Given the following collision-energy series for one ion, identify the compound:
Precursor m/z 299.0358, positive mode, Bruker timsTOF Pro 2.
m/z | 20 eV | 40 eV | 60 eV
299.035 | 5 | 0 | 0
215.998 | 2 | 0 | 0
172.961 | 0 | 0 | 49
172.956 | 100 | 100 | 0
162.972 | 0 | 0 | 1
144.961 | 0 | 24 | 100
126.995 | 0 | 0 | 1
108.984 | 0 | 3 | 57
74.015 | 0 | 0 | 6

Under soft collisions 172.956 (C7H3Cl2O+) leads; under hard collisions 144.961 (C6H3Cl2+) leads.
adduct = [M+H]+
fragments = 172.956 C7H3Cl2O+, 144.961 C6H3Cl2+, 108.984 C6H2Cl+
formula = C13H12Cl2N2O2
smiles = Cc1cc(CN(C)C(=O)c2ccc(Cl)cc2Cl)no1
